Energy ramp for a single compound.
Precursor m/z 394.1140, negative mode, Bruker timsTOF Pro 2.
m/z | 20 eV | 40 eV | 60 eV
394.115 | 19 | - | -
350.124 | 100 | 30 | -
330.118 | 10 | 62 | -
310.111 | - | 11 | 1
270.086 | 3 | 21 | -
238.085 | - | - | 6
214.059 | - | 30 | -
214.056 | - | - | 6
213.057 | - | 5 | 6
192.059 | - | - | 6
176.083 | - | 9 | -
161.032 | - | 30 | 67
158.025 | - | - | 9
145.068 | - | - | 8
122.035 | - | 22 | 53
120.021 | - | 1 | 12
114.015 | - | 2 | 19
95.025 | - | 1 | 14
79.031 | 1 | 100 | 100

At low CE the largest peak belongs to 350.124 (C16H15F3N5O-); by high CE, 79.031 (C4H3N2-) is largest.
What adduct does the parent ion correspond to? [M-H]-
Determine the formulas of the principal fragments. 350.124 C16H15F3N5O-; 310.111 C16H13FN5O-; 270.086 C12H11F3N3O-; 214.059 C9H7F3N3-; 161.032 C6H4F3N2-; 122.035 C5H4N3O-; 95.025 C4H3N2O-; 79.031 C4H3N2-
Which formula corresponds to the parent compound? C17H16F3N5O3
Give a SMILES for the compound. c1(C(=O)NC2CCN(c3ccc(C(F)(F)F)cn3)CC2)cnc(C(=O)O)cn1
